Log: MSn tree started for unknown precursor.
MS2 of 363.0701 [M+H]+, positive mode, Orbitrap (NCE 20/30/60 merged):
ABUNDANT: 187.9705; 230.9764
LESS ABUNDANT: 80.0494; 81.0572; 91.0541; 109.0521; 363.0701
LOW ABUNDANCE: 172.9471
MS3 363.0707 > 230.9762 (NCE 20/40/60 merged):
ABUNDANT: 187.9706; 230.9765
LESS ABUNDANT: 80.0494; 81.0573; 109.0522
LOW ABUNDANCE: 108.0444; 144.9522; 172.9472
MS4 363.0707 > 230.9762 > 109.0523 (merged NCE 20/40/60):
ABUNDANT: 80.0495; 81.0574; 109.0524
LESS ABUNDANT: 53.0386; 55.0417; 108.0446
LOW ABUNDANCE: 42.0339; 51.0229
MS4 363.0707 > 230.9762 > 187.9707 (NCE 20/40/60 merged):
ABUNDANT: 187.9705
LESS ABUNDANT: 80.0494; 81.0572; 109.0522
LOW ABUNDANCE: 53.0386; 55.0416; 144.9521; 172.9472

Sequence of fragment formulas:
C17H20BrN2O2+ -(C10H12)-> C7H8BrN2O2+ -(CHBrNO)-> C6H7NO+
C17H20BrN2O2+ -(C10H12)-> C7H8BrN2O2+ -(CHNO)-> C6H7BrNO+
1. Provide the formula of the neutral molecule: C17H19BrN2O2
2. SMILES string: CCC(C)(NC(=O)c1cc(=O)n(C)cc1Br)c1ccccc1
